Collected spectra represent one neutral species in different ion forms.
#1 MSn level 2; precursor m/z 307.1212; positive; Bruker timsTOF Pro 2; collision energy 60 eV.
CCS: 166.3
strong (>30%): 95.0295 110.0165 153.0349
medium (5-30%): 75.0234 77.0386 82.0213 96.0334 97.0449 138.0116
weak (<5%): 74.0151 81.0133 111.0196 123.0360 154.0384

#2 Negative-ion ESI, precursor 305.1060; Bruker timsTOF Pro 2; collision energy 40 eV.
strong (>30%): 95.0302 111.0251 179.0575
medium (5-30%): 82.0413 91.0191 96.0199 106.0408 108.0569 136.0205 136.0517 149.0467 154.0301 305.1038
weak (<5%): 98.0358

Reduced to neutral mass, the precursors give 306.1139 from 307.1212 as [M+H]+, 306.1133 from 305.1060 as [M-H]-.
- Give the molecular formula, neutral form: C14H15FN4O3
- Note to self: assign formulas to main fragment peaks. from the [M+H]+ precursor, 153.0349 C8H6FO2+; 97.0449 C6H6F+; 95.0295 C6H4F+; 82.0213 C5H3F+; 75.0234 C6H3+
- Resolved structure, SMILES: COc1ccc(F)cc1C(=O)NC1CCOC1c1ncn[nH]1
